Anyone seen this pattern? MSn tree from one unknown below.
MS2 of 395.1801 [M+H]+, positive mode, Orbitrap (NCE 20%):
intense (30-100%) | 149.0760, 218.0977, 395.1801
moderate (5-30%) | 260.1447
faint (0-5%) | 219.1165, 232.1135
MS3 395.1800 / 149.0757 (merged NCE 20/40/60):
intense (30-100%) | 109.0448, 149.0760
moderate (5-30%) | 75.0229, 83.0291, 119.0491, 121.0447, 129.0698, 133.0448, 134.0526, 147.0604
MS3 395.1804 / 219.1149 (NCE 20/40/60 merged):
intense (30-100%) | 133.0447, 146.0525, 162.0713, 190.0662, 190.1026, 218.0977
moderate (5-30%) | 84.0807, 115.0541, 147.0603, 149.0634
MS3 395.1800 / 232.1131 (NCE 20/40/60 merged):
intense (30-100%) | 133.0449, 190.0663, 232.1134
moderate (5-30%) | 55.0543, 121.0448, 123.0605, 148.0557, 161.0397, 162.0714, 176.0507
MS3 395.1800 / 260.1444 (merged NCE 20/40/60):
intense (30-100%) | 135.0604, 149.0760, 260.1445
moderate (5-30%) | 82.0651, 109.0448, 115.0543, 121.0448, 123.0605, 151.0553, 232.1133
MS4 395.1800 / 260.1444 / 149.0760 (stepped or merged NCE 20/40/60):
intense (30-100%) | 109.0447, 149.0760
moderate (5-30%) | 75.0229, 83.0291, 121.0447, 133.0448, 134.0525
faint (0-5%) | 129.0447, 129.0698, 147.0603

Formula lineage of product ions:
C20H28FN2O3S+, minus C10H18N2O3S gives C10H10F+
C20H28FN2O3S+, minus C6H13NO2S gives C14H15FNO+
C20H28FN2O3S+, minus C4H9NO2S gives C16H19FNO+, minus C6H9NO gives C10H10F+
What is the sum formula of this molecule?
C20H27FN2O3S
Which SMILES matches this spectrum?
O=C(N1CCC(N2CCS(=O)(=O)CC2)CC1)C1(c2cccc(F)c2)CCC1
